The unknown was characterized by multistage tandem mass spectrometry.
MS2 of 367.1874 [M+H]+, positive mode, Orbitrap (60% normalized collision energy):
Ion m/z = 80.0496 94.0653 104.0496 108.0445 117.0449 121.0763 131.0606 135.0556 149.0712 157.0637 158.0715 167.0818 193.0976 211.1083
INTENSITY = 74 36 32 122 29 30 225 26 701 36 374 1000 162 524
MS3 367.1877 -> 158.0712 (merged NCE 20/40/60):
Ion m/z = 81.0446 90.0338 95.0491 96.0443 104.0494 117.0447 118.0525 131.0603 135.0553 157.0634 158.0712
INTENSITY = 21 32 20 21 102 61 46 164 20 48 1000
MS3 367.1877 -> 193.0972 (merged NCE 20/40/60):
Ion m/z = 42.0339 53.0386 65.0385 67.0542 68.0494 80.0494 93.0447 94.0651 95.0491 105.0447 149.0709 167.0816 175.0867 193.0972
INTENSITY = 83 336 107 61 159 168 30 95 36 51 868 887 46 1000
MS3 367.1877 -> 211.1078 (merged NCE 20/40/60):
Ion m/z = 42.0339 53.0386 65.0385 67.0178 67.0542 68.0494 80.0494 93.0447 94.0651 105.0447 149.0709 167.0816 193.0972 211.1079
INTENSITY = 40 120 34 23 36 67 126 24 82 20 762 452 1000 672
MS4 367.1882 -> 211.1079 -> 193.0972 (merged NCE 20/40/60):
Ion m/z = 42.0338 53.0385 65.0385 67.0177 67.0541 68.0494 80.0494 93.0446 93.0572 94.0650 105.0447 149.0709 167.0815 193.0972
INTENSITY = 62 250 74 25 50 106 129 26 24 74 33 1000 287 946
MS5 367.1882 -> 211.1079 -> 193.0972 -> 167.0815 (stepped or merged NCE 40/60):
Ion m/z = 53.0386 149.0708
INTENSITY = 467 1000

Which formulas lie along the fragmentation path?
C19H23N6O2+ -(C10H15N3O2)-> C9H8N3+
C19H23N6O2+ -(C9H10N4)-> C10H13N2O2+
- What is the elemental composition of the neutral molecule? C19H22N6O2
- Give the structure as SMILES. CC1Cc2c(C(=O)NCc3cccnc3-n3ccnc3)nn(C)c2C(C)O1
